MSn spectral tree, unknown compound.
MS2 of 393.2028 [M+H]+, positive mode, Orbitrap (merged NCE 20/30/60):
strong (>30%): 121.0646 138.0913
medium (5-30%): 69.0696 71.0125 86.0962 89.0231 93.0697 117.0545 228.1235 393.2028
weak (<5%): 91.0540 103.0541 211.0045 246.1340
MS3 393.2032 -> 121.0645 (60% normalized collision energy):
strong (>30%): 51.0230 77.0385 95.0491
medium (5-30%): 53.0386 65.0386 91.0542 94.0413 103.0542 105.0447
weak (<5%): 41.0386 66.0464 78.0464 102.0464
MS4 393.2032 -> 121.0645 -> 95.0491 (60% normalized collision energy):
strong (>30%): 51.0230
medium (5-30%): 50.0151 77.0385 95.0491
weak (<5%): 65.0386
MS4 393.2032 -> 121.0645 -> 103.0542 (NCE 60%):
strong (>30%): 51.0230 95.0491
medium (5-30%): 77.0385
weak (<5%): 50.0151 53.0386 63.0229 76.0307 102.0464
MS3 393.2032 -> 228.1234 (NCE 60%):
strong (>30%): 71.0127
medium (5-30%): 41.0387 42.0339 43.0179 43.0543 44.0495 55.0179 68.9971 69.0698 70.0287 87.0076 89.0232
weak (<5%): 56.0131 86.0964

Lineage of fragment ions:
C20H29N2O6+ -(C12H20N2O5)-> C8H9O+ -(C2H2)-> C6H7O+
C20H29N2O6+ -(C12H20N2O5)-> C8H9O+ -(H2O)-> C8H7+
C20H29N2O6+ -(C9H11NO2)-> C11H18NO4+
FORMULA	C20H28N2O6
SMILES	CCOC(=O)C1OC1C(=O)NC(CC(C)C)C(=O)NCCc1ccc(O)cc1
NAME	JPM-OEt
